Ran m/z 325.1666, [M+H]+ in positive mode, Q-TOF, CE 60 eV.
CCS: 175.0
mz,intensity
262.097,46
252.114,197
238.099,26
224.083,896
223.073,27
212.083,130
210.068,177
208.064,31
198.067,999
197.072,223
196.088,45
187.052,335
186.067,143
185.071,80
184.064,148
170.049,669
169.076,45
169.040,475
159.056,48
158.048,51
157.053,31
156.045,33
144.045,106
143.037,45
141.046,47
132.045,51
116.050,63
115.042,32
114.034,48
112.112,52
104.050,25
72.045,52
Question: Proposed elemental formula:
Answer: C18H20N4O2
Question: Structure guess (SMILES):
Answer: CN(C)C(=O)C1CCN(c2ncnc3c2oc2ccccc23)CC1
